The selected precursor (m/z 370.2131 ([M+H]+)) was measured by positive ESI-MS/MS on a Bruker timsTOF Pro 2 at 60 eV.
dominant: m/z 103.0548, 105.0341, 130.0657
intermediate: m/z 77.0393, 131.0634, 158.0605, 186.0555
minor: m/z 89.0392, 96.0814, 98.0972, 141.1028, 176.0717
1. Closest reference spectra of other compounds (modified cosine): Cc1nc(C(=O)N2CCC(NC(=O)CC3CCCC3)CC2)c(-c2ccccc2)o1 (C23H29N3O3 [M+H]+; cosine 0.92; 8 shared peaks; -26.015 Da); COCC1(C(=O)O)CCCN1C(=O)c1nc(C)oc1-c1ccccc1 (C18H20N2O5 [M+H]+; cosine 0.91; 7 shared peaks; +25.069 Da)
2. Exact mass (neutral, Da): 369.2052
3. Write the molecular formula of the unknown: C21H27N3O3
4. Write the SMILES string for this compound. Cc1nc(C(=O)N2CCCC(CNC(=O)C(C)C)C2)c(-c2ccccc2)o1
